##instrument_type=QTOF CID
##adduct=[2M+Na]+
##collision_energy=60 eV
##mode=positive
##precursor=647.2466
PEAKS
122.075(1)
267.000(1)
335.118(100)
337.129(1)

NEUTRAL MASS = 312.1285
FORMULA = C15H18F2N2O3
FRAGMENTS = 335.118 C15H18F2N2NaO3+
